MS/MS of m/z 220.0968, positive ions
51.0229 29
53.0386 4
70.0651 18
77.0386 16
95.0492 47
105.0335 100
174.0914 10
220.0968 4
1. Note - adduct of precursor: [M+H]+
2. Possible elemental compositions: C12H13NO3 (-0.1 ppm), C10H15F2NS (+0.9 ppm), C7H14ClN5O (+3.8 ppm), C6H14N5O2P (+4.6 ppm)
3. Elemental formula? C12H13NO3
4. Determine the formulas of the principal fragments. 174.0914 C11H12NO+; 105.0335 C7H5O+; 77.0386 C6H5+; 70.0651 C4H8N+; 53.0386 C4H5+; 51.0229 C4H3+
5. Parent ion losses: CH2O2 (formic acid (or H2O + CO)) to 174.0914
6. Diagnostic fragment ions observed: 105.0335 = benzoyl, 77.0386 = phenyl, 70.0651 = pyrrolinium (proline/pyrrolidine immonium)
7. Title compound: 1-benzoylpyrrolidine-2-carboxylic acid
8. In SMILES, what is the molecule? O=C(O)C1CCCN1C(=O)c1ccccc1
9. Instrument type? Orbitrap ID-X, MSn scans merged into one pseudo-MS2
10. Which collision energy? NCE 20/30/40/60 merged
